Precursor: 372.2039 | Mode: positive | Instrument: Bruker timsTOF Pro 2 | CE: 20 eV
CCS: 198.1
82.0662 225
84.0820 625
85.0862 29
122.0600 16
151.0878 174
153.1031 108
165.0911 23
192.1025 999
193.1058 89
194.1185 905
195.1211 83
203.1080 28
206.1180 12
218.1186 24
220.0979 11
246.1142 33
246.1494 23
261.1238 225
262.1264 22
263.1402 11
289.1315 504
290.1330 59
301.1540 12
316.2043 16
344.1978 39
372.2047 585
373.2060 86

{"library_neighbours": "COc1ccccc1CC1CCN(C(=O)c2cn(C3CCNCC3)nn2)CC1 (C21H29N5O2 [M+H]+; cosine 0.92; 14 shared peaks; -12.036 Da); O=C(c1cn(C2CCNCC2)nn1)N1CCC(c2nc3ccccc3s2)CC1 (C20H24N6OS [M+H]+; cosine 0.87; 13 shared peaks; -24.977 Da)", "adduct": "[M+H]+", "formula": "C19H25N5O3", "precursor_ion": "C19H26N5O3+", "fragments": "194.1185 C11H16NO2+, 192.1025 C11H14NO2+, 84.0820 C5H10N+", "diagnostic_ions": "84.0820 = tetrahydropyridinium (piperidine type)", "smiles": "c1(OC)cc2c(cc1OC)CCN(C(=O)c1cn(C3CCNCC3)nn1)C2"}
